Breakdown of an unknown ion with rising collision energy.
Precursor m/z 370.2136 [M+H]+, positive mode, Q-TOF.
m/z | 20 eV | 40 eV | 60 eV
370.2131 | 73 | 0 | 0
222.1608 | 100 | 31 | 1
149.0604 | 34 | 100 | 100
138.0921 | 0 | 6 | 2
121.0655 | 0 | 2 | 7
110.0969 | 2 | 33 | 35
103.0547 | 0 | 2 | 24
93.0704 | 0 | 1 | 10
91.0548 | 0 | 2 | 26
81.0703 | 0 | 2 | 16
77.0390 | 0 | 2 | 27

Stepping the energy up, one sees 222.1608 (C12H20N3O+) lose its lead to 149.0604 (C9H9O2+).
{"fragments": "222.1608 C12H20N3O+; 149.0604 C9H9O2+; 110.0969 C7H12N+; 103.0547 C8H7+; 93.0704 C7H9+; 91.0548 C7H7+; 81.0703 C6H9+; 77.0390 C6H5+", "formula": "C21H27N3O3", "smiles": "C(=O)(c1cc(CC)ccc1O)N1CC2CCCC2(c2nc(C(C)C)no2)C1"}
